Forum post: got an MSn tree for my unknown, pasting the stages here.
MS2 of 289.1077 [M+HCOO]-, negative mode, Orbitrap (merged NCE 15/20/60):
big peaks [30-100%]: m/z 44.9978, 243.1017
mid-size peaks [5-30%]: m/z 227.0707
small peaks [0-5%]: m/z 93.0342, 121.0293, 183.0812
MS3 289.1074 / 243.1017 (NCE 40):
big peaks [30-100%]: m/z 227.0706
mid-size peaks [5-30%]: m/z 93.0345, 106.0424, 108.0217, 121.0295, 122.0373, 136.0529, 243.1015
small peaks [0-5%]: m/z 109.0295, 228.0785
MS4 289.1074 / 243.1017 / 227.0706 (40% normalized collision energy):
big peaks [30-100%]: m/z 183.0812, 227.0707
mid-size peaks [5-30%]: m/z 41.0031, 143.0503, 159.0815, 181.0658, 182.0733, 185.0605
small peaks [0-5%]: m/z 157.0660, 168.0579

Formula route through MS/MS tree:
C16H17O5-, minus CH2O2 gives C15H15O3-, minus CH4 gives C14H11O3-
Give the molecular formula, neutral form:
C15H16O3
Chemical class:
Phenylpropanoids and polyketides > Stilbenes
NP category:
Shikimates and Phenylpropanoids / Stilbenoids
Propose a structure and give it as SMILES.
COc1cc(O)cc(CCc2cccc(O)c2)c1
Which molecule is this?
batatasin III
